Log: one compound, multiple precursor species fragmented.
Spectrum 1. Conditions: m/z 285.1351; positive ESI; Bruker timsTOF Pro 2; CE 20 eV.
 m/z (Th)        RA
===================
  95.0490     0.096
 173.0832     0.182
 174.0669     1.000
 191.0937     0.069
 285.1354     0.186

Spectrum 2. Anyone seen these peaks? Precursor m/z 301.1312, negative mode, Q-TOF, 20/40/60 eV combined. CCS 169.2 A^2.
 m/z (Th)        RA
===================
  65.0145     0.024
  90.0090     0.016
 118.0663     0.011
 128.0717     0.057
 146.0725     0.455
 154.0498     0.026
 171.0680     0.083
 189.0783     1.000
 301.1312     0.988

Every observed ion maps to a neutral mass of 302.1384 from 285.1351 as [M+H-H2O]+, 302.1385 from 301.1312 as [M-H]-.
Q: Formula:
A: C15H18N4O3
Q: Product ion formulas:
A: from the [M-H]- precursor, 189.0783 C9H9N4O-; 171.0680 C9H7N4-; 146.0725 C8H8N3-; 128.0717 C6H10NO2-
Q: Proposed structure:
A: Cc1cc(C)n2ncc(C(=O)NC3CCCC3C(=O)O)c2n1
